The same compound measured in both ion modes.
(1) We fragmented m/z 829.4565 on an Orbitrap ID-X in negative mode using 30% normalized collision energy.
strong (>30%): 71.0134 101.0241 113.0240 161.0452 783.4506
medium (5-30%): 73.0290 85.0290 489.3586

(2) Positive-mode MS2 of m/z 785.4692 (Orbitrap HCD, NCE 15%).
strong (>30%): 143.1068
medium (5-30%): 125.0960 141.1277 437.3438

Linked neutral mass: 784.4583 from 829.4565 as [M+HCOO]-, 784.4619 from 785.4692 as [M+H]+
Formula: C41H68O14. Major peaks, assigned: from the [M+H]+ precursor, 437.3438 C30H45O2+; 143.1068 C8H15O2+; 141.1277 C9H17O+; 125.0960 C8H13O+. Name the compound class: Lipids and lipid-like molecules > Steroids and steroid derivatives > Steroidal glycosides. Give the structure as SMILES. CC(C)(O)C1CCC(C)(C2C(O)CC3(C)C4CC(O)C5C(C)(C)C(OC6OCC(O)C(O)C6OC6OC(CO)C(O)C(O)C6O)CCC56CC46CCC23C)O1. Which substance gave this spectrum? Astragaloside III. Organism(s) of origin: Astragalus mongholicus, Astragalus membranaceus, Astragalus sieversianus, Astragalus propinquus, among others.
